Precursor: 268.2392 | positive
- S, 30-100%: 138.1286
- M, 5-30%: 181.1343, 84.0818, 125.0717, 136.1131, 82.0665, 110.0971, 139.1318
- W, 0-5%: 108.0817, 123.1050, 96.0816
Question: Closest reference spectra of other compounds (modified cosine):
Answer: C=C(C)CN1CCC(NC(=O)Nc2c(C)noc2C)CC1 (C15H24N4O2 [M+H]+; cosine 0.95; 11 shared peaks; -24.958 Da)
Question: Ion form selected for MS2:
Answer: [M+H]+
Question: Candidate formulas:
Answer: C15H29N3O (+3.2 ppm), C8H26FN9 (+9.0 ppm)
Question: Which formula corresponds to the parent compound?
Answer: C15H29N3O
Question: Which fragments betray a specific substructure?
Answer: 84.0818 = tetrahydropyridinium (piperidine type)
Question: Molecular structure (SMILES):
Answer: C=C(C)CN1CCC(NC(=O)NCC(C)(C)C)CC1
Question: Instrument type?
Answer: Bruker timsTOF Pro 2
Question: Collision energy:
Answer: 40 eV
Question: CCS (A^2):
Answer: 169.5
